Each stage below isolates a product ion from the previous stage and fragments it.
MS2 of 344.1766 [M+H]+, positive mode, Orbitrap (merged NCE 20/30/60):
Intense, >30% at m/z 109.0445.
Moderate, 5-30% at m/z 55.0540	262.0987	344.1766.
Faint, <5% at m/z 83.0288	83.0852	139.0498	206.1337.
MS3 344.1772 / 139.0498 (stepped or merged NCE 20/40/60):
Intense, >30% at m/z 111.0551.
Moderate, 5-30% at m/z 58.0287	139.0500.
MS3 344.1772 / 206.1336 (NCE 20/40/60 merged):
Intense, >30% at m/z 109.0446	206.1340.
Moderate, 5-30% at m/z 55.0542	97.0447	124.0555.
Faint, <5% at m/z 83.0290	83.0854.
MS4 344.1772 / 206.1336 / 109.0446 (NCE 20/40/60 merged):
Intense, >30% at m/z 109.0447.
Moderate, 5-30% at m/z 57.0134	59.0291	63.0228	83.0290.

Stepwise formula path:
C19H23FN3O2+, minus C13H16FN gives C6H7N2O2+
C19H23FN3O2+, minus C6H6N2O2 gives C13H17FN+, minus C6H11N gives C7H6F+
Formula	C19H22FN3O2
Smiles	Cn1nc(C(=O)N(Cc2ccccc2F)C2CCCCC2)ccc1=O
